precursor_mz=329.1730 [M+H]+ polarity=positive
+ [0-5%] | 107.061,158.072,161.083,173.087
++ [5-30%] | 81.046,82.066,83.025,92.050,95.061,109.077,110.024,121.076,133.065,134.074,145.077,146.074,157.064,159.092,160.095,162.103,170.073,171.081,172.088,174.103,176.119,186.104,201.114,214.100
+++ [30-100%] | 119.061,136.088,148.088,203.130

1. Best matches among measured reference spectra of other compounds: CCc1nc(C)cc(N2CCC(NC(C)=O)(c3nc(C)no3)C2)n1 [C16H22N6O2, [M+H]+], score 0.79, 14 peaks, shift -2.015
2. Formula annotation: C16H20N6O2
3. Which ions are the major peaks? 203.130 C11H15N4+; 186.104 C11H12N3+; 148.088 C8H10N3+; 136.088 C7H10N3+; 119.061 C7H7N2+
4. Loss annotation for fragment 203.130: C5H6N2O2
5. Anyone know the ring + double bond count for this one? 10
6. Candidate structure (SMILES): CC(=O)NC1(c2nc(C)no2)CCN(c2ccnc(C3CC3)n2)C1
7. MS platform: Bruker timsTOF Pro 2
8. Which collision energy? 60 eV
9. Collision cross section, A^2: 182.1
